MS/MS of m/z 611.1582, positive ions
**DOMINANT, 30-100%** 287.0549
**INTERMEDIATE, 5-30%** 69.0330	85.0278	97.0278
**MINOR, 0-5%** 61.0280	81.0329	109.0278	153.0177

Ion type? [M+H]+
Formula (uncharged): C27H30O16
Q: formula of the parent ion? C27H31O16+
Main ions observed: 287.0549 C15H11O6+, 97.0278 C5H5O2+, 85.0278 C4H5O2+
Write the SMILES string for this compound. O=c1c(OC2OC(COC3OC(CO)C(O)C(O)C3O)C(O)C(O)C2O)c(-c2ccc(O)cc2)oc2cc(O)cc(O)c12
What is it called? Kaempferol 3-O-gentiobioside
Instrument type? Orbitrap ID-X
Energy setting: NCE 60
